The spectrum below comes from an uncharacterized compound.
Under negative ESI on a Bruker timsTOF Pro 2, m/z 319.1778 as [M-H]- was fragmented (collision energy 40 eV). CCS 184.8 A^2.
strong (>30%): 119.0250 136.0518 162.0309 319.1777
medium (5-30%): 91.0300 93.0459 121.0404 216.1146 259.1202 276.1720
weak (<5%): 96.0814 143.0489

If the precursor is [M-H]-, then M = 319.1778 + 1.0073 = 320.1851 Da.
The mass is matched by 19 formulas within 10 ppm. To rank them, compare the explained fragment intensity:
C16H24N4O3 +0.7 ppm, 99%
C12H20N10O +9.1 ppm, 77%
C10H25N8O2P +4.0 ppm, 50%
C9H21FN10O2 +5.6 ppm, 50%
Formula C16H24N4O3 matches the most product ion signal (+0.7 ppm, 7 rings plus double bonds).
Observed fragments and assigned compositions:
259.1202 C13H15N4O2-, loss of C3H8O
162.0309 C7H4N3O2-, loss of C9H19NO
136.0518 C6H6N3O-, loss of C10H17NO2
119.0250 C6H3N2O-, loss of C10H20N2O2
93.0459 C5H5N2-, loss of C11H18N2O3
Candidate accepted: CCCOC1CCCN(C(=O)Nc2ccc(C(N)=O)nc2)CC1, C16H24N4O3.
